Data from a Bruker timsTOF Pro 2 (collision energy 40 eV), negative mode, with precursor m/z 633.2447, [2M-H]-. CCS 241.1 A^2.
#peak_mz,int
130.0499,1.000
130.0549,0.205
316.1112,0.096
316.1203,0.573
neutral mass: 317.1263
formula: C17H19NO5
smiles: Cc1ccc2c(CC(=O)N3CCOC(C(=O)O)C3)coc2c1C
name: 4-[2-(6,7-dimethyl-1-benzofuran-3-yl)acetyl]morpholine-2-carboxylic acid
